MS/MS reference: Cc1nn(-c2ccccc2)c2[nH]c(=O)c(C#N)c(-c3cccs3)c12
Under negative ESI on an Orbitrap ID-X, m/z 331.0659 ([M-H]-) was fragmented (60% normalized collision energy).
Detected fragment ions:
                m/z (Th)    RelativeIntensity (%)                      ion
                  41.998                     25.5                     CNO-
                 117.045                     37.8
                 211.020                     16.9
                 212.999                     26.7
                 214.007                     33.7
                 255.033                    100.0               C12H7N4OS-
                 315.034                     57.2               C17H7N4OS-
                 331.065                     99.8              C18H11N4OS-
